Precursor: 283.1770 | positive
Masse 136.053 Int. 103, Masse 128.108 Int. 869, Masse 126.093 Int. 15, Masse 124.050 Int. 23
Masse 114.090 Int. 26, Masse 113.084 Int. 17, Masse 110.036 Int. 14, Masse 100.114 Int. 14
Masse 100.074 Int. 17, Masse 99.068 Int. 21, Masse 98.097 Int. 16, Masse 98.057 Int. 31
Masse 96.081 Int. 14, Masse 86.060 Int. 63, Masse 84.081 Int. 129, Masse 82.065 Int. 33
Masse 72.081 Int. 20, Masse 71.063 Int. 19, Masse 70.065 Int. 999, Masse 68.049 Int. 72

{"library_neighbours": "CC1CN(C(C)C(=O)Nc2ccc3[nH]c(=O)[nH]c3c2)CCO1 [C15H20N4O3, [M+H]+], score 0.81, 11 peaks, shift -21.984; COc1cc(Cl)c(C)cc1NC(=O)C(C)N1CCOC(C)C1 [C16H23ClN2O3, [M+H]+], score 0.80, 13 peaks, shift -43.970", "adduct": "[M+H]+", "neutral_mass": "282.1692", "formula": "C13H22N4O3", "rdbe": "5", "smiles": "CCOC(=O)c1cnn(CCN2CCOCC2C)c1N", "instrument": "Bruker timsTOF Pro 2", "collision_energy": "60 eV", "ccs": "168.3"}
